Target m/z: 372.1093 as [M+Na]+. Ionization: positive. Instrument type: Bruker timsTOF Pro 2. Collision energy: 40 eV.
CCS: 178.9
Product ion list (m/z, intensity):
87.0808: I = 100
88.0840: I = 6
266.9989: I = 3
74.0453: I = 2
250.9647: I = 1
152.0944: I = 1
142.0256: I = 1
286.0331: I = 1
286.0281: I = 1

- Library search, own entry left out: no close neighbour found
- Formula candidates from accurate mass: C17H20ClN3O3 (+2.2 ppm), C12H17F6N3O2 (-6.9 ppm), C12H18ClF2N7O (-8.2 ppm); 81 CHNOPSFCl formulas within 10 ppm
- What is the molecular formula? C17H20ClN3O3
- Formula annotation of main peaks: 87.0808 C5H11O+
- Substructure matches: lactam; methoxy; benzene ring; aryl chloride
- In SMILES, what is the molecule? CCC(C)(OC)c1noc(C2CC(=O)N(c3ccccc3Cl)C2)n1
